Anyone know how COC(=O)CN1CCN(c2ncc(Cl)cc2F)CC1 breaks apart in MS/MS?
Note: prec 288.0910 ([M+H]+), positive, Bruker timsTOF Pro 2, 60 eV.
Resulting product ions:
strong (>30%): 129.9858 173.0284
medium (5-30%): 137.0517 147.0126 171.0120 109.9795 112.0435
Ion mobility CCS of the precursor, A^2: 163.2
